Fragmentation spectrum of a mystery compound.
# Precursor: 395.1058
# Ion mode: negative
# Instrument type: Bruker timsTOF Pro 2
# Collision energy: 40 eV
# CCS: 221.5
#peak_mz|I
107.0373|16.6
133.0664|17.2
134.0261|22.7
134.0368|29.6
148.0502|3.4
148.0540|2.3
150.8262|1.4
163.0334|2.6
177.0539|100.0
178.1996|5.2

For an [M-H]- ion, the uncharged species has mass 395.1058 + 1.0073 = 396.1131 Da.
Exam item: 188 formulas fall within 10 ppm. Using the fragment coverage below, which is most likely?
C18H18F2N2O6 -0.5 ppm, 97%
C11H22Cl2N10S +1.0 ppm, 97%
C12H19F3N8S2 +1.2 ppm, 97%
C13H24N4O6S2 -1.6 ppm, 97%
C21H20N2O4S -3.3 ppm, 97%
Candidates C21H20N2O4S and C18H18F2N2O6 explain the spectrum equally; C21H20N2O4S is correct (-3.3 ppm, RDBE 13).
Fragment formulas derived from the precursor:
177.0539 C10H9O3-, loss of C11H10N2OS
134.0368 C8H6O2-, loss of C13H13N2O2S
134.0261 C7H4NO2-, loss of C14H15NO2S
133.0664 C9H9O-, loss of C12H10N2O3S
107.0373 C6H5NO-, loss of C15H14NO3S
Q: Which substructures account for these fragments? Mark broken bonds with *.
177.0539 *Oc1ccc2c(c1)OCC(C(*)=O)C2
134.0261 *Oc1cccc(NC(*)=O)c1
133.0664 *c1ccc2c(c1)OCC(*)C2
107.0373 *Nc1cccc(O*)c1
All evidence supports C21H20N2O4S with the connectivity COc1ccc2c(c1)OCC(C(=O)Nc1cccc(OCc3cscn3)c1)C2.
